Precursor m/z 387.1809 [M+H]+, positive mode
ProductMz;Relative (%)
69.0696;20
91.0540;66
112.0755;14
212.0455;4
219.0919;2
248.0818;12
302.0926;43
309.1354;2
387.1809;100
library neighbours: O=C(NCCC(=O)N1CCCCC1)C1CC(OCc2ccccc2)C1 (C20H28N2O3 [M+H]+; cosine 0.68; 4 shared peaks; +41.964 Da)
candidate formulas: C23H22N4O2 (-1.7 ppm), C18H30F4S2 (+2.9 ppm), C18H25F3N4S (-4.1 ppm), C15H29ClF2N4OS (+4.5 ppm), C11H25F2N8O3P (-4.9 ppm); 48 CHNOPSFCl formulas within 5 ppm
formula: C23H22N4O2
fragments: 302.0926 C18H12N3O2+; 91.0540 C7H7+; 69.0696 C5H9+
rdbe: 15
smiles: C(=O)(c1ccc2c(c1)n(Cc1ccccc1)c(=O)c1ccnn12)N1CCCCC1
name: 5-BENZYL-7-(PIPERIDINE-1-CARBONYL)-4H,5H-PYRAZOLO[1,5-A]QUINOXALIN-4-ONE
instrument: Orbitrap ID-X
collision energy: NCE 20/45/60 merged
